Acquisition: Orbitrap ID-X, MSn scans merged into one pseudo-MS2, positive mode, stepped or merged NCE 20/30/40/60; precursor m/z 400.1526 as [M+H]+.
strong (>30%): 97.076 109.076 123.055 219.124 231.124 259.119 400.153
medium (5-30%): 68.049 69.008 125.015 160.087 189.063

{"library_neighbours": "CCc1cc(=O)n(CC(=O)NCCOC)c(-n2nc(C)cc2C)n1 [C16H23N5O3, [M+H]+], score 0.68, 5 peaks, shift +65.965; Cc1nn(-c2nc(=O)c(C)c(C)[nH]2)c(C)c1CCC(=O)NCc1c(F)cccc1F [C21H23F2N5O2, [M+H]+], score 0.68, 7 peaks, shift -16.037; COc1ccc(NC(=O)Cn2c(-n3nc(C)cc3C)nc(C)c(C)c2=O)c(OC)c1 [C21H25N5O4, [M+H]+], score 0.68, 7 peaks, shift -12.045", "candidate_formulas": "C20H22ClN5O2 (-2.2 ppm), C21H17N7O2 (+2.4 ppm), C13H27ClN5O5P (+3.7 ppm); 61 CHNOPSFCl formulas within 5 ppm", "formula": "C20H22ClN5O2", "fragments": "259.119 C13H15N4O2+; 231.124 C12H15N4O+; 219.124 C11H15N4O+; 125.015 C7H6Cl+; 123.055 C6H7N2O+; 109.076 C6H9N2+; 97.076 C5H9N2+", "smiles": "n1(-c2nc(C)c(C)c(=O)n2CC(=O)NCc2ccccc2Cl)nc(C)cc1C"}
